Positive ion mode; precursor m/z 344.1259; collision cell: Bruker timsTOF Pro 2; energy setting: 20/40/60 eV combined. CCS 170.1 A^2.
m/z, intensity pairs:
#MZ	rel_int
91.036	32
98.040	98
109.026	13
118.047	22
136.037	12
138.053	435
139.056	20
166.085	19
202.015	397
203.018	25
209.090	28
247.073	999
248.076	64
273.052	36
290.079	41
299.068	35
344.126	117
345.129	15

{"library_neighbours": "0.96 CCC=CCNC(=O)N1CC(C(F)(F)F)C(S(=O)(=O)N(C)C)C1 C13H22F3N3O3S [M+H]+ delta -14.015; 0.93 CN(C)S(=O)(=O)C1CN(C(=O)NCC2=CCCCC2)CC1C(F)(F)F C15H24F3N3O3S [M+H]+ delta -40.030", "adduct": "[M+H]+", "candidate_formulas": "C16H22ClNO5 (-0.1 ppm), C12H20F3N3O3S (+2.6 ppm), C13H27FNO2PS2 (-5.4 ppm), C16H23Cl2N3O (-9.3 ppm); 70 CHNOPSFCl formulas within 10 ppm", "formula": "C12H20F3N3O3S", "fragments": "299.068 C10H14F3N2O3S+; 290.079 C8H15F3N3O3S+; 273.052 C8H12F3N2O3S+; 247.073 C7H14F3N2O2S+; 202.015 C5H7F3NO2S+; 138.053 C5H7F3N+; 91.036 C4H5F2+", "groups": "sulfonamide; urea; pyrrolidine; trifluoromethyl", "smiles": "CN(C)S(=O)(=O)C1CN(C(=O)NC2CCC2)CC1C(F)(F)F"}
